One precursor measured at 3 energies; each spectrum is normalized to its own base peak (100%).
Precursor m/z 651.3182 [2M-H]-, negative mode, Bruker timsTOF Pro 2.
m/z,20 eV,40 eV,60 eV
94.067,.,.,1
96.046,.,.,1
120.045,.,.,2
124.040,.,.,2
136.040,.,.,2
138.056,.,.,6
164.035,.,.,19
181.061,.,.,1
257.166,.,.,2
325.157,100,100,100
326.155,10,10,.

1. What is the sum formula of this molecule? C19H22N2O3
2. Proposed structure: Cc1cc(O)cc(=O)n1CC(=O)NC1(C)CCCc2ccccc21
